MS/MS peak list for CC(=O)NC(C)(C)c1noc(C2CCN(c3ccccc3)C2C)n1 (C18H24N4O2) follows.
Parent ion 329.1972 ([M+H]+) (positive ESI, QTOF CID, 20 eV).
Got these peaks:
INTENSE, above 30% of base peak: [329.198 [C18H25N4O2+]	186.092]
MODERATE, 5-30%: [230.129 [C13H16N3O+]	188.108	270.161 [C16H20N3O+]	100.076 [C5H10NO+]]
FAINT, below 5%: [210.124 [C10H16N3O2+]	287.187 [C16H23N4O+]]
Ion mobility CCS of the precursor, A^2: 173.8
